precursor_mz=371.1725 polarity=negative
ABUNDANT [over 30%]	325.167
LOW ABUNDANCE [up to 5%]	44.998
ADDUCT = [M+HCOO]-
FORMULA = C18H22N4O2
RDBE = 10
SMILES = CC(C)c1nccc(N2CCN(C(=O)c3cccc(O)c3)CC2)n1
INSTRUMENT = Orbitrap ID-X
COLLISION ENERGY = NCE 15
